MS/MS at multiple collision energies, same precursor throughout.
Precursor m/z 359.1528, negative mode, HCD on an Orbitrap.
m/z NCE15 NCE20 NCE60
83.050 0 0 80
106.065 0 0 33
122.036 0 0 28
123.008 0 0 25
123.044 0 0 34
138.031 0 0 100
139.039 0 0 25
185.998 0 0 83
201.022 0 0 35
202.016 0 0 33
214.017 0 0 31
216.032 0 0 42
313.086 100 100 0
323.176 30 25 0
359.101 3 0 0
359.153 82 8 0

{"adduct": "[M+Cl]-", "formula": "C20H24N2O2", "smiles": "N(C(=O)CCCCC(=O)Nc1cccc(C)c1)c1cccc(C)c1", "name": "N,N'-bis(3-methylphenyl)hexanediamide"}
